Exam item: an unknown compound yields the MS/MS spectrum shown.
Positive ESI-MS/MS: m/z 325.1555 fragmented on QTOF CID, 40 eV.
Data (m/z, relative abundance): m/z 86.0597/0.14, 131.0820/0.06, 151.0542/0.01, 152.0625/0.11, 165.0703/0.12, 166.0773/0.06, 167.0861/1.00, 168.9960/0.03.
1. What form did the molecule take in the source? [M+H]+
2. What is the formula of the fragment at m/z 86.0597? C4H8NO+
3. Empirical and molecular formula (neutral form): C19H20N2O3
4. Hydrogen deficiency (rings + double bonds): 11
5. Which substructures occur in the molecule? amide, benzene ring, morpholine
6. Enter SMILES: NC(=O)C1CN(C(=O)C(c2ccccc2)c2ccccc2)CCO1
7. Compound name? 4-(2,2-diphenylacetyl)morpholine-2-carboxamide
